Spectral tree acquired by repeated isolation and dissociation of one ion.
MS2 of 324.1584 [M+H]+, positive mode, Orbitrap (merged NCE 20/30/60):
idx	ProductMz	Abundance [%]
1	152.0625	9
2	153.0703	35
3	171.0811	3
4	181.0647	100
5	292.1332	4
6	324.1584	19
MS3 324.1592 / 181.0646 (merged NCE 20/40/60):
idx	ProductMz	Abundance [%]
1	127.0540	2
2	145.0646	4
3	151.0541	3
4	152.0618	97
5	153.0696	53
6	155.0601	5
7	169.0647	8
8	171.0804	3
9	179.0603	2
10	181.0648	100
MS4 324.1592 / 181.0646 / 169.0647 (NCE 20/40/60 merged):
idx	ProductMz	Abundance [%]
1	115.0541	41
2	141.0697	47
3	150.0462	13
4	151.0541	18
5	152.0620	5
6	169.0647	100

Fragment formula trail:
C20H22NO3+, minus C7H13NO2 gives C13H9O+, minus C gives C12H9O+
{"formula": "C20H21NO3", "smiles": "COC(=O)C1CCCN(C(=O)c2ccc(-c3ccccc3)cc2)C1"}
